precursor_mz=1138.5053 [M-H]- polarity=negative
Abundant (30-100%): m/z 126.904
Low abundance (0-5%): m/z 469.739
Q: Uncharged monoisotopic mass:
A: 1139.5120
Q: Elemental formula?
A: C20H14I6N2O6
Q: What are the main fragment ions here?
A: 126.904 I-
Q: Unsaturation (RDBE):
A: 12
Q: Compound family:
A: Benzoic acids and derivatives
Q: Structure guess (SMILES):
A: O=C(CCCCC(=O)Nc1c(I)cc(I)c(C(=O)O)c1I)Nc1c(I)cc(I)c(C(=O)O)c1I
Q: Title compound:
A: Iodipamide
Q: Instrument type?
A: Orbitrap ID-X
Q: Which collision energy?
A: stepped or merged NCE 15/20/60
